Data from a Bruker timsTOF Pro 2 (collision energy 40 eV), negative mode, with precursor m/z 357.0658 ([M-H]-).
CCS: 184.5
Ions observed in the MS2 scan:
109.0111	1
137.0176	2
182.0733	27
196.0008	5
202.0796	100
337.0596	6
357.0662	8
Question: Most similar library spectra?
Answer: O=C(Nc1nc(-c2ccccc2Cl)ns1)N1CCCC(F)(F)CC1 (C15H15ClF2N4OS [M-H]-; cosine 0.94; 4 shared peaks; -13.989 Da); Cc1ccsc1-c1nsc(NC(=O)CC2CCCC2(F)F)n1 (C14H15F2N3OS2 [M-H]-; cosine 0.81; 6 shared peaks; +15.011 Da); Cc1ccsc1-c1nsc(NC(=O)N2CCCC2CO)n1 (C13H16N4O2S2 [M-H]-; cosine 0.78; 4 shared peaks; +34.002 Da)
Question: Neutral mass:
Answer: 358.0734
Question: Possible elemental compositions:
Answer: C14H16F2N4OS2 (-0.8 ppm), C15H12FN6O2P (-3.5 ppm), C16H12ClFN6O (-4.0 ppm), C12H10N10O2S (+6.1 ppm), C18H12F2N2O4 (-9.6 ppm); 134 CHNOPSFCl formulas within 10 ppm
Question: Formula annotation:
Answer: C14H16F2N4OS2
Question: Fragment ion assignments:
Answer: 337.0596 C14H14FN4OS2-, 196.0008 C7H6N3S2-
Question: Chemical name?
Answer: 4,4-difluoro-N-[3-(3-methylthiophen-2-yl)-1,2,4-thiadiazol-5-yl]azepane-1-carboxamide
Question: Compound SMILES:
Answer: C(=O)(Nc1nc(-c2sccc2C)ns1)N1CCCC(F)(F)CC1
